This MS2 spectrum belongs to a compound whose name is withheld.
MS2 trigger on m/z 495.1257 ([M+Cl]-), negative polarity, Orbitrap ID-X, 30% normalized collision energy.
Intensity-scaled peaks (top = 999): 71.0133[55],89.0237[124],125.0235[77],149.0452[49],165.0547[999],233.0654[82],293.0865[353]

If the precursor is [M+Cl]-, then M = 495.1257 - 34.9694 = 460.1563 Da.
Of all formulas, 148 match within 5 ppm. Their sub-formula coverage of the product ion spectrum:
C17H28N6O5S2 +0.1 ppm, 100%
C19H31F3O5S2 -0.4 ppm, 100%
C17H20N10O6 -0.9 ppm, 100%
C20H28O12 -3.9 ppm, 100%
Rather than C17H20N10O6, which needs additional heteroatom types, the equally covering C20H28O12 is selected (-3.9 ppm, RDBE 7).
Assigned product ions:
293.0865 C11H17O9-, loss of C9H11ClO3
233.0654 C9H13O7-, loss of C11H15ClO5
165.0547 C9H9O3-, loss of C11H19ClO9
149.0452 C5H9O5-, loss of C15H19ClO7
125.0235 C6H5O3-, loss of C14H23ClO9
89.0237 C3H5O3-, loss of C17H23ClO9
71.0133 C3H3O2-, loss of C17H25ClO10
Product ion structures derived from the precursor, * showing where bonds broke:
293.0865 *C1OC(COC2OCC(O)(CO)C2O)C(O)C(O)C1O
233.0654 *C(O)C(O)C(*)COC1OCC(O)(CO)C1O
165.0547 *Oc1cc(OC)ccc1C(C)=O
149.0452 *OC1OCC(O)(CO)C1O
Best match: Apiopaeonoside (C20H28O12), SMILES OCC1(O)COC(OCC2OC(Oc3cc(OC)ccc3C(C)=O)C(O)C(O)C2O)C1O
Which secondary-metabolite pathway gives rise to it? Polyketides / Phloroglucinols / Acyl phloroglucinols
Source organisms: Paeonia suffruticosa
